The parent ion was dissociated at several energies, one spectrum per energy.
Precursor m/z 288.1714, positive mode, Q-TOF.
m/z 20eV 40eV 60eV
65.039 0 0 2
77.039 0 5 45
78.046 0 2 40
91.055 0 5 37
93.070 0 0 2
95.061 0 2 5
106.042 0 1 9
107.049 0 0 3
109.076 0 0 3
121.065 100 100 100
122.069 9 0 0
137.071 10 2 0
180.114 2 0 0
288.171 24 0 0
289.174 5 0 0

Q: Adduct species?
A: [M+H]+
Q: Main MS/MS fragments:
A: 121.065 C8H9O+, 91.055 C7H7+, 78.046 C6H6+, 77.039 C6H5+
Q: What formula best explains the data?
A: C16H21N3O2
Q: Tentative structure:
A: c1(CCC(=O)N(C)Cc2ccc(OC)cc2)cnn(C)c1
Q: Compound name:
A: N-[(4-methoxyphenyl)methyl]-N-methyl-3-(1-methyl-1H-pyrazol-4-yl)propanamide
